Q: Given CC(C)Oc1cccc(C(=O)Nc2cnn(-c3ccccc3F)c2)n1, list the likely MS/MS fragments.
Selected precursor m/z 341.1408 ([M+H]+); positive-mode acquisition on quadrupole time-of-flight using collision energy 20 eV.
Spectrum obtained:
Peak m/z = 94.0300 122.0258 178.0623 272.0846 281.0844 282.0794 299.0944 341.1415
rel. int. = 2 9 24 2 18 4 60 100
CCS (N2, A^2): 186.9
